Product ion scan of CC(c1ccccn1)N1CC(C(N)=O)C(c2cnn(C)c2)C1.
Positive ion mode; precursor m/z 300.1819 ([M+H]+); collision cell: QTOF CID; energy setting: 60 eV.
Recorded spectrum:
++ (5-30%): 77.0393 [C6H5+] 80.0502 [C5H6N+] 94.0657 [C6H8N+] 109.0768 [C6H9N2+] 121.0765 [C7H9N2+] 124.0872 [C6H10N3+] 133.0763 [C8H9N2+] 150.1030 [C8H12N3+]
+++ (>30%): 78.0345 [C5H4N+] 95.0610 [C5H7N2+] 106.0657 [C7H8N+]
